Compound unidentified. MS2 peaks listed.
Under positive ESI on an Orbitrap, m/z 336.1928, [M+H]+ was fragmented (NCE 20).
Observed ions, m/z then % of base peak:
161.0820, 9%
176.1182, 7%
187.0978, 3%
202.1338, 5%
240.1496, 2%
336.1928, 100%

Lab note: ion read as [M+H]+, so M = 336.1928 - 1.0073 = 335.1855 Da.
5 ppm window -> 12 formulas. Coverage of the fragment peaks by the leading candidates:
C10H22F5N7 -0.5 ppm, 0%
C18H21N7 -1.0 ppm, 100%
C17H25N3O4 +3.0 ppm, 48%
C15H22FN7O -4.4 ppm, 100%
Fragment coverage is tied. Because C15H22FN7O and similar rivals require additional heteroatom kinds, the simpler C18H21N7 is chosen (-1.0 ppm; RDBE 12).
Going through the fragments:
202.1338 C12H16N3+, loss of C6H6N4
176.1182 C10H14N3+, loss of C8H8N4
161.0820 C8H9N4+, loss of C10H13N3
Annotated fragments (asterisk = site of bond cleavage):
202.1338 *CCN(CC*)c1cc(C2CCC2)ncn1
Assigned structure c1nc(C2CCC2)cc(N2CCN(c3ncnc4cc[nH]c34)CC2)n1; molecular formula C18H21N7.
